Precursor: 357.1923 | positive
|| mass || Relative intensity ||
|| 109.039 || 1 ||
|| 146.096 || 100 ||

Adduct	[M+H]+
Formula	C19H24N4O3
Fragments	146.096 C10H12N+
Smiles	CCc1nnc(C2CC(O)CN2C(=O)C(C)N2CCc3ccccc32)o1
Instrument	Orbitrap ID-X
Collision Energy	NCE 30%
